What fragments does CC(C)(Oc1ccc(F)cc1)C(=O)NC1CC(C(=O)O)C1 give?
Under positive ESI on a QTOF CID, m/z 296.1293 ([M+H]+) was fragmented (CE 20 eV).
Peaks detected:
High: 156.1029 [C8H14NO2+]
Mid: 138.0923,153.0720 [C9H10FO+],166.0874,278.1188 [C15H17FNO3+]
Low: 98.0606 [C5H8NO+],99.0449 [C5H7O2+],185.1037 [C9H15NO3+],296.1299 [C15H19FNO4+]
CCS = 166.8
